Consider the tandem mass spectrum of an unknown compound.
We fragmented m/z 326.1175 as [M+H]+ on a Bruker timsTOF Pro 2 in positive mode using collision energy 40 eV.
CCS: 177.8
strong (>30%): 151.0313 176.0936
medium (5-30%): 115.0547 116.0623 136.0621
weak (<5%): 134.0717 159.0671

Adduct [M+H]+ -> M = 326.1175 - 1.0073 = 325.1102 Da
Taking C17H16ClN5 from the 55 candidates at 10 ppm (+2.5 ppm error, RDBE 12).
Consistent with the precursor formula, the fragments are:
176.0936 C8H10N5+, loss of C9H7Cl
159.0671 C8H7N4+, loss of C9H10ClN
151.0313 C9H8Cl+, loss of C8H9N5
136.0621 C5H6N5+, loss of C12H11Cl; protonated adenine
116.0623 C9H8+, loss of C8H9ClN5
115.0547 C9H7+, loss of C8H10ClN5
Cleaved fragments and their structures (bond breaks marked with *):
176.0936 *Nc1ncnc2c1ncn2C1CC1
159.0671 *c1ncnc2c1ncn2C1CC1
151.0313 *C1CCc2cc(Cl)ccc21
136.0621 *Nc1ncnc2c1ncn2*
What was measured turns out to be C1(Nc2ncnc3c2ncn3C2CC2)CCc2cc(Cl)ccc21, i.e. C17H16ClN5.
